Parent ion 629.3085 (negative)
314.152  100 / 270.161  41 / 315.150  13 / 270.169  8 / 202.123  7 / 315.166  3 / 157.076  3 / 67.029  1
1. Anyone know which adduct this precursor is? [2M-H]-
2. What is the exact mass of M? 315.1583
3. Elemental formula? C17H21N3O3
4. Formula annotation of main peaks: 314.152 C17H20N3O3-; 270.161 C16H20N3O-; 202.123 C13H16NO-
5. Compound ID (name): 2-({4-[(1H-imidazol-1-yl)methyl]phenyl}formamido)-4-methylpentanoic acid
6. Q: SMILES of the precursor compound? CC(C)CC(NC(=O)c1ccc(Cn2ccnc2)cc1)C(=O)O
7. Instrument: Bruker timsTOF Pro 2
8. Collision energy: 40 eV
9. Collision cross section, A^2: 258.9
